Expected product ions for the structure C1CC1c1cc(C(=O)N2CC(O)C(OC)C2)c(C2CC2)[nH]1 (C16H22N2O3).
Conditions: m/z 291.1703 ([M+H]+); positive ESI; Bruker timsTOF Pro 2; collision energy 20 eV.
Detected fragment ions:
- (291.171 1.00) [C16H23N2O3+]
- (144.066 0.88) [C6H10NO3+]
- (174.092 0.76) [C11H12NO+]
- (100.040 0.24) [C4H6NO2+]
- (176.107 0.10) [C11H14NO+]
- (146.097 0.09) [C10H12N+]
